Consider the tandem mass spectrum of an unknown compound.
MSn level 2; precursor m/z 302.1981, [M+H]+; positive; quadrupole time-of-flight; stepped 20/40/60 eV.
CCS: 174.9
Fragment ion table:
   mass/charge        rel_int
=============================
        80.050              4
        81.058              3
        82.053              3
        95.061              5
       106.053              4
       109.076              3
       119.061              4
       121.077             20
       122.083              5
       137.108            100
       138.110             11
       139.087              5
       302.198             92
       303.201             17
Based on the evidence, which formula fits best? C16H23N5O
Candidate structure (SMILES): Cc1nn(C)c(C)c1C(C)C(=O)NC1CCc2nccn2C1
